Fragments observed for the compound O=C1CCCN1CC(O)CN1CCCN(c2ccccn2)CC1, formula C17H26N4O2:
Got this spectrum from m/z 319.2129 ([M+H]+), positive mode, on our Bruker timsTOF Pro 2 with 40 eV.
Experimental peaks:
70.0657,3 [C4H8N+]
78.0344,3 [C5H4N+]
86.0609,3 [C4H8NO+]
94.0657,3 [C6H8N+]
98.0608,29 [C5H8NO+]
107.0610,37 [C6H7N2+]
121.0769,5 [C7H9N2+]
123.0913,3 [C7H11N2+]
124.0762,4 [C7H10NO+]
133.0767,6 [C8H9N2+]
135.0920,100 [C8H11N2+]
142.0866,75 [C7H12NO2+]
147.0921,5 [C9H11N2+]
149.1080,3 [C9H13N2+]
161.1082,7 [C10H13N2+]
163.1237,3 [C10H15N2+]
197.1305,3
199.1448,2 [C10H19N2O2+]
216.1502,2 [C13H18N3+]
